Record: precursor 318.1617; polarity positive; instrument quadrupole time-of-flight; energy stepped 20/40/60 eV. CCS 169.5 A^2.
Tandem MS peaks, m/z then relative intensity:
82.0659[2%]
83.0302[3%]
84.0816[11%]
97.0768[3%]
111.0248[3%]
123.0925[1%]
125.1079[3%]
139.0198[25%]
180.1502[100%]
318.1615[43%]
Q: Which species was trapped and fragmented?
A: [M+H]+
Q: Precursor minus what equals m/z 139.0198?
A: C10H17N3
Q: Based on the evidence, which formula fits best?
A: C17H20FN3O2
Q: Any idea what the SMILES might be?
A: CCn1cc(C2CCN(C(=O)c3ccc(F)cc3O)CC2)cn1
